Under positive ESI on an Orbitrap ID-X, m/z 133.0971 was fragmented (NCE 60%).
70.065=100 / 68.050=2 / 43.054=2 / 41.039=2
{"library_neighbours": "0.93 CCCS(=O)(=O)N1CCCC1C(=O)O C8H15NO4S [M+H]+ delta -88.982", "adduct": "[M+H]+", "formula": "C5H12N2O2", "precursor_ion": "C5H13N2O2+", "class": "Carboxylic acids and derivatives / Amino acids, peptides, and analogues", "name": "L-ornithine", "smiles": "NCCCC(N)C(=O)O"}
